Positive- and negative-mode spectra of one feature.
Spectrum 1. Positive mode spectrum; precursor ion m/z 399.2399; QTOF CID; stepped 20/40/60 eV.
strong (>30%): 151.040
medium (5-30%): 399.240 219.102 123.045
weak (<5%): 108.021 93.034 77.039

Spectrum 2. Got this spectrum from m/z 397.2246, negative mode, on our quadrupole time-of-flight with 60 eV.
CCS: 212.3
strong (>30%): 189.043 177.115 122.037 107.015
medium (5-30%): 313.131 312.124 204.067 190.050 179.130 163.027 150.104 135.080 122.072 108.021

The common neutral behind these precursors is 398.2326 from 399.2399 as [M+H]+, 398.2319 from 397.2246 as [M-H]-.
Formula	C22H30N4O3
Fragments	from the [M+H]+ precursor, 219.102 C13H15O3+; 151.040 C8H7O3+; 123.045 C7H7O2+
Smiles	CCc1nc(C2CCN(C(=O)c3ccc(OC4CCCC4)c(OC)c3)CC2)n[nH]1
